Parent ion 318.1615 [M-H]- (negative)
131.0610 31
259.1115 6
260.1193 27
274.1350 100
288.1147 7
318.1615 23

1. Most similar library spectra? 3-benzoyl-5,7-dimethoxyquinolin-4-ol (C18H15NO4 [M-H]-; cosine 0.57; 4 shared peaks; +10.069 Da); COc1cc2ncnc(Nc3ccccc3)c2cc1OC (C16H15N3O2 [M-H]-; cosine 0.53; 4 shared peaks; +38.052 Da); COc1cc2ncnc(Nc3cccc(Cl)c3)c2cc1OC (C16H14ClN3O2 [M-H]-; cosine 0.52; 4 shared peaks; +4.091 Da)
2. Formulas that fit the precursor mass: C12H23ClFN7 (+0.1 ppm), C20H21N3O (+1.0 ppm), C8H24F2N7O2P (-2.9 ppm), C10H22FN9S (-4.7 ppm); 12 CHNOPSFCl formulas within 5 ppm
3. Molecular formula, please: C20H21N3O
4. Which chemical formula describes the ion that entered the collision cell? C20H20N3O-
5. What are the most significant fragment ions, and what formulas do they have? 288.1147 C18H14N3O-; 274.1350 C18H16N3-; 260.1193 C17H14N3-; 131.0610 C8H7N2-
6. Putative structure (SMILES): Cc1[nH]c2ccccc2c1Cc1nc2ccccc2n1CC(C)O
7. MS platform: Orbitrap ID-X
8. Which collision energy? NCE 30
